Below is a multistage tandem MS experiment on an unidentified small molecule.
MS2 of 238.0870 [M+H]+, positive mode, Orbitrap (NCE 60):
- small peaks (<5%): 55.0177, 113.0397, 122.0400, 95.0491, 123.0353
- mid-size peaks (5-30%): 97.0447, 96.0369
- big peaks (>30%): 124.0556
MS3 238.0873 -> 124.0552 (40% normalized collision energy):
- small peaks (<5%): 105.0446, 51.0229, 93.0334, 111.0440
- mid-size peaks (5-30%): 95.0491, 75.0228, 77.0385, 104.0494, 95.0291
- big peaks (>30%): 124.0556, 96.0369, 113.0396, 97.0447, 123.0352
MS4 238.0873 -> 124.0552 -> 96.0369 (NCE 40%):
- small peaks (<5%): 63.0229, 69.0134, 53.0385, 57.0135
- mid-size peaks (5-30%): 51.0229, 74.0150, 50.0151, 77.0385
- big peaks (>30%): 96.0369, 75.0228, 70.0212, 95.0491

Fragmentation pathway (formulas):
C12H13FNO3+ -(C5H6O3)-> C7H7FN+ -(CH2N)-> C6H5F+
{"formula": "C12H12FNO3", "smiles": "O=C(O)C1CCC(=O)N(c2cccc(F)c2)C1"}
